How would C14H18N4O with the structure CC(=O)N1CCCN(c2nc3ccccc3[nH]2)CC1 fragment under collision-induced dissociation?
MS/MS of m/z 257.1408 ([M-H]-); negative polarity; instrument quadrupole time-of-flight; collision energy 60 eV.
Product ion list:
strong (>30%): 117.0457 [C7H5N2-] 132.0570 [C7H6N3-] 142.0410 [C8H4N3-]
medium (5-30%): 131.0513 131.0594 [C8H7N2-] 158.0721 [C9H8N3-] 158.0758
weak (<5%): 90.0331 156.0550 [C9H6N3-] 159.0794
Ion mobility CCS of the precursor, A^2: 161.6
